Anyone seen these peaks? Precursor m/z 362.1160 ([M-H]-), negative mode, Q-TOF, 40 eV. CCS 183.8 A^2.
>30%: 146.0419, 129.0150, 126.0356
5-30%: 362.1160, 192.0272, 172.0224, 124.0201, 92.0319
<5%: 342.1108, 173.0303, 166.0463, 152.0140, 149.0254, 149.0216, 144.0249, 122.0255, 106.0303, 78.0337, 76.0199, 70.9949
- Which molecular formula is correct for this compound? C15H20F3N3O2S
- Can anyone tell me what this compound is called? N-[2-(dimethylamino)-2-(thiophen-3-yl)ethyl]-2-oxo-6-(trifluoromethyl)piperidine-3-carboxamide
- Candidate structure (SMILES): CN(C)C(CNC(=O)C1CCC(C(F)(F)F)NC1=O)c1ccsc1
